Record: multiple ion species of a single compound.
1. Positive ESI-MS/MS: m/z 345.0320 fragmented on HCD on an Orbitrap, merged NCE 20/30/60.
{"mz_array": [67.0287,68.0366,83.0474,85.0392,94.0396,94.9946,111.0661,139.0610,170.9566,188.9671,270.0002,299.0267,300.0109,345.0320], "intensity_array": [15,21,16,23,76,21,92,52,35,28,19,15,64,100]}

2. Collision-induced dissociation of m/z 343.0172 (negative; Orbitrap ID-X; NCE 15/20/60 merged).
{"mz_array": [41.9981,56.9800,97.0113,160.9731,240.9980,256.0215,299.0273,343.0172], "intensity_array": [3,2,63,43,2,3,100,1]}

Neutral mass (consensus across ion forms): 344.0247 from 345.0320 as [M+H]+; 344.0245 from 343.0172 as [M-H]-
Candidate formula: C11H12N4O5S2. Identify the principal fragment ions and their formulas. from the [M-H]- precursor, 299.0273 C10H11N4O3S2-, 160.9731 C5H5O2S2-, 97.0113 C5H5S-. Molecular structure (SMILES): Cc1cc(S(=O)(=O)Nc2cnn(CC(N)=O)c2)sc1C(=O)O.
